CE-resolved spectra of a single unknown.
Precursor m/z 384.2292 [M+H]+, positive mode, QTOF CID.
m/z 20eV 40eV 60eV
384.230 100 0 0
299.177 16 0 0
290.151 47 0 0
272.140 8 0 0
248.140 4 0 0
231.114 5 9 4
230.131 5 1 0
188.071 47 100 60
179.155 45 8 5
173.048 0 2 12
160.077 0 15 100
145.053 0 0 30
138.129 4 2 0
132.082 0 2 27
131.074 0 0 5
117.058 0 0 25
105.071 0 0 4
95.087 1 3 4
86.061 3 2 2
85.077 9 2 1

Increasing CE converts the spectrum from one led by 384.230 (C22H30N3O3+) to one led by 160.077 (C10H10NO+).
- Main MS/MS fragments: 299.177 C18H23N2O2+, 290.151 C15H20N3O3+, 188.071 C11H10NO2+, 179.155 C11H19N2+, 173.048 C10H7NO2+, 160.077 C10H10NO+, 145.053 C9H7NO+, 132.082 C9H10N+
- Candidate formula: C22H29N3O3
- SMILES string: CC(=O)N1CCN(C(=O)c2ccc3c(c2)NC(=O)C3(C)C)CC12CCCCC2
